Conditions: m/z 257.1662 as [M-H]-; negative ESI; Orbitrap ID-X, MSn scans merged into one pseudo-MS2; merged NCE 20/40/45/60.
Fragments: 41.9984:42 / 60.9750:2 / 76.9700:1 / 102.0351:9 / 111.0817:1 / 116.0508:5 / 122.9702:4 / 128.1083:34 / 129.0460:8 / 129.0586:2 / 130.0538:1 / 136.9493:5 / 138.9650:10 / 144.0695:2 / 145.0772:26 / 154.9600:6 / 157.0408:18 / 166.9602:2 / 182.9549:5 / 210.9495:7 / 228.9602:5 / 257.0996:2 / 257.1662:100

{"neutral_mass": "258.1732", "precursor_ion": "C16H21N2O-", "fragments": "157.0408 C9H5N2O-; 145.0772 C9H9N2-; 129.0460 C8H5N2-; 128.1083 C7H14NO-; 41.9984 CNO-", "diagnostic_ions": "41.9984 = cyanate", "formula": "C16H22N2O", "rdbe": "7", "groups": "amide; benzene ring; indole", "smiles": "Cc1[nH]c2ccccc2c1NC(=O)CCC(C)(C)C"}
